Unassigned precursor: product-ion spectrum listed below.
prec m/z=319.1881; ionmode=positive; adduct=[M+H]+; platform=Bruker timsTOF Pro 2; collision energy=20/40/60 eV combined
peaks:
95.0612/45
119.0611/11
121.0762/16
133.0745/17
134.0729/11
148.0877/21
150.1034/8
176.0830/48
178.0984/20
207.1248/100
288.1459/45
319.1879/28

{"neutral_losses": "CH5N (methylamine) to 288.1459", "formula": "C15H22N6O2", "smiles": "CCCc1noc(CNC2CC(=O)N(C)C2c2ccnn2C)n1"}
